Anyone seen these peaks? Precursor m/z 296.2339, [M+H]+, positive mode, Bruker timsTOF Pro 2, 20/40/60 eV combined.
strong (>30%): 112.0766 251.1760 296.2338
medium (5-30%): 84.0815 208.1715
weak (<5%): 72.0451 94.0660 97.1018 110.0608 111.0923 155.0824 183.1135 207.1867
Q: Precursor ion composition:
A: C16H30N3O2+
Q: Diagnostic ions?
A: 84.0815 = tetrahydropyridinium (piperidine type)
Q: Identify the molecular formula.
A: C16H29N3O2
Q: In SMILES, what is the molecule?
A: CN(C)C(=O)N1CCC(C(=O)NC2CCCCCC2)CC1
Q: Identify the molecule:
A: N4-cycloheptyl-N1,N1-dimethylpiperidine-1,4-dicarboxamide
